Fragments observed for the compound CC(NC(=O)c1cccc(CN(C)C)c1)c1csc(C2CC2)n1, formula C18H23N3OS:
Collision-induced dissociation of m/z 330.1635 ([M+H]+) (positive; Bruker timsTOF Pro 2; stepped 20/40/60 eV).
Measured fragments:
[85.0112:8],[91.0550:11] C7H7+,[119.0502:18] C8H7O+,[124.0225:2] C6H6NS+,[134.0607:6] C8H8NO+,[152.0537:100] C8H10NS+,[162.0921:2] C10H12NO+,[179.1185:19] C10H15N2O+,[330.1644:18] C18H24N3OS+
CCS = 184.9
